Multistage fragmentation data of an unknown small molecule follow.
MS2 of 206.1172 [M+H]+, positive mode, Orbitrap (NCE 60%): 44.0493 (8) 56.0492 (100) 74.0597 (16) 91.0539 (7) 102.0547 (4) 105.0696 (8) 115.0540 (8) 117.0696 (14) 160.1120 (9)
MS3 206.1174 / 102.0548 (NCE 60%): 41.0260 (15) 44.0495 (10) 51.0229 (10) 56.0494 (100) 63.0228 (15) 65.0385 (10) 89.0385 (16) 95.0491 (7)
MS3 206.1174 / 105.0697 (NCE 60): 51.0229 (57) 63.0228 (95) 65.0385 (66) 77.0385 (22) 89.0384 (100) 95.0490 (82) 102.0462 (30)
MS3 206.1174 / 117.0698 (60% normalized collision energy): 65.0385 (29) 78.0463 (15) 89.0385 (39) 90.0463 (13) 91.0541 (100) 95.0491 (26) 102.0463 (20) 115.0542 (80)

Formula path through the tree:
C12H16NO2+, minus C8H8 gives C4H8NO2+
C12H16NO2+, minus C4H7NO2 gives C8H9+
C12H16NO2+, minus C3H7NO2 gives C9H9+
Formula	C12H15NO2
Smiles	CC(C(=O)O)N1CCc2ccccc2C1
